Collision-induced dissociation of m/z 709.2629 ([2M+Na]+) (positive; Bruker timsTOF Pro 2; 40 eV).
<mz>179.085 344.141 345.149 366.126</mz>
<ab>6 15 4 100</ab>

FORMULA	C15H22FN3O3S
SMILES	Cc1ccc(CNC(=O)N2CCCN(S(C)(=O)=O)CC2)cc1F
